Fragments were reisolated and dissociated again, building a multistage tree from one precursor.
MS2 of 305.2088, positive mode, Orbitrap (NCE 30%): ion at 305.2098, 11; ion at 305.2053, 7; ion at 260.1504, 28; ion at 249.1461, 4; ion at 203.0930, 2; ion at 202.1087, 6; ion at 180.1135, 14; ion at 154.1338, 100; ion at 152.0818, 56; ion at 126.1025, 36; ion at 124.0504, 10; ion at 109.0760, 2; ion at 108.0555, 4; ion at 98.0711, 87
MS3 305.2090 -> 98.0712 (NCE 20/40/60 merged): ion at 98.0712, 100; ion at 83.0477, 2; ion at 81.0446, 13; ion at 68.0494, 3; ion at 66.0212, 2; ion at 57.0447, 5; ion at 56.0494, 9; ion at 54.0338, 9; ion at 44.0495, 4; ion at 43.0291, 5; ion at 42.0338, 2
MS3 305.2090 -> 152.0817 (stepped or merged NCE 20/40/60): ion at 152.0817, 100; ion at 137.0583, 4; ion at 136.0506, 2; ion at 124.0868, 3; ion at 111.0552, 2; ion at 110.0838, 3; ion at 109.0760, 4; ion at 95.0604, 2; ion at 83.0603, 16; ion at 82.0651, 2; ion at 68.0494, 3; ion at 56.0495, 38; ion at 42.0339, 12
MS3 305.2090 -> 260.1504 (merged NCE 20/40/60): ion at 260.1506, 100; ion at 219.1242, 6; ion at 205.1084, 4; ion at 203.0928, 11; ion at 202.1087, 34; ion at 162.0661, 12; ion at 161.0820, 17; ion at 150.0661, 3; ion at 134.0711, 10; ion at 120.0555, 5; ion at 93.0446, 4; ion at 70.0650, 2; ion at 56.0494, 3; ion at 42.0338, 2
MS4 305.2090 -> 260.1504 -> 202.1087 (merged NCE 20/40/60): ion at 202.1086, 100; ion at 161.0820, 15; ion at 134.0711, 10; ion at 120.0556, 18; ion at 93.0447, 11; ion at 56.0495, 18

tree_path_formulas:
C15H25N6O+ -(C11H17N3O)-> C4H8N3+
C15H25N6O+ -(C8H15N3)-> C7H10N3O+
C15H25N6O+ -(C2H7N)-> C13H18N5O+
Determine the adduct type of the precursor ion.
[M+H]+
Provide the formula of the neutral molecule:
C15H24N6O
Assigned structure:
CCC(C)n1nc(NC(=O)Nc2c(C)nn(C)c2C)cc1C
